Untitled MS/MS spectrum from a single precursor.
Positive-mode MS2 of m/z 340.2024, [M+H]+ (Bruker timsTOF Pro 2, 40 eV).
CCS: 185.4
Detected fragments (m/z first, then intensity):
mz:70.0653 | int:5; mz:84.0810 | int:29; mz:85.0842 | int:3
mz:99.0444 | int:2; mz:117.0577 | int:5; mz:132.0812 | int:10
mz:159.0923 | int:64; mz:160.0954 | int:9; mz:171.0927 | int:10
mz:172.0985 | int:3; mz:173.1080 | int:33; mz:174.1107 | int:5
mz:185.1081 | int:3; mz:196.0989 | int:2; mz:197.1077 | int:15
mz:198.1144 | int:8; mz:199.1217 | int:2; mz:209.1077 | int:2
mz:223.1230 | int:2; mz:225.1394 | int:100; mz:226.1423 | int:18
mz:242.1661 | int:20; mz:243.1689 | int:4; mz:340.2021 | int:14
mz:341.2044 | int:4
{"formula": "C20H25N3O2", "smiles": "Cc1ccc(-c2c[nH]c(C3CCCCN3C(=O)C3CCOC3)n2)cc1"}
